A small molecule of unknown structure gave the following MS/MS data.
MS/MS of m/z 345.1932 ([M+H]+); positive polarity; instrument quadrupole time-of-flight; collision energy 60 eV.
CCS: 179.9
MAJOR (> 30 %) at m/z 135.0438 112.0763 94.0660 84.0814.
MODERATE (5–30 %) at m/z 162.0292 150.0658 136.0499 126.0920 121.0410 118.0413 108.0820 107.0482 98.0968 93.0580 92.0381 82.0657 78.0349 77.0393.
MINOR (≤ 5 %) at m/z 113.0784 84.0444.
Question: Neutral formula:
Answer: C18H24N4O3
Question: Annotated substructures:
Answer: amide, methoxy, pyridine, piperidine
Question: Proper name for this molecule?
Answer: 1-{4-[3-(2-methoxypyridin-3-yl)-1,2,4-oxadiazol-5-yl]piperidin-1-yl}-2,2-dimethylpropan-1-one
Question: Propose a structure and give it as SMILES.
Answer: C1CN(C(=O)C(C)(C)C)CCC1c1nc(-c2cccnc2OC)no1
